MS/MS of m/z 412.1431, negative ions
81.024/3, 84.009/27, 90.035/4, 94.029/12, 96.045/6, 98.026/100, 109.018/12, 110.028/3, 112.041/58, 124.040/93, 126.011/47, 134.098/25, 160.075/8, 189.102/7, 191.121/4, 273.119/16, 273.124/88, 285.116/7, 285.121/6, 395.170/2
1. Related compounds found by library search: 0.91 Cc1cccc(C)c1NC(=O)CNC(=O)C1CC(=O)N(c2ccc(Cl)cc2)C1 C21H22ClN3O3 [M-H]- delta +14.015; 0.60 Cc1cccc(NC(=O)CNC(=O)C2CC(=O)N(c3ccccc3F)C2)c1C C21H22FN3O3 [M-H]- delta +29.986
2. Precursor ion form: [M-H]-
3. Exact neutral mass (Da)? 413.1506
4. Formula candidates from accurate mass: C22H24ClN3O3 (-0.6 ppm), C11H22F2N9O4P (+0.8 ppm), C20H20FN5O4 (+1.1 ppm), C18H27F4NOS2 (+8.1 ppm); 141 CHNOPSFCl formulas within 10 ppm
5. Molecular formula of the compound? C22H24ClN3O3
6. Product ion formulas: 273.124 C15H17N2O3-; 126.011 C6H5ClN-; 124.040 C6H6NO2-; 112.041 C5H6NO2-; 98.026 C4H4NO2-
7. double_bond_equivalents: 12
8. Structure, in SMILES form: Cc1cc(C)c(NC(=O)CNC(=O)C2CC(=O)N(c3ccccc3Cl)C2)c(C)c1
9. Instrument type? Bruker timsTOF Pro 2
10. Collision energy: 40 eV
11. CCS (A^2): 202.4
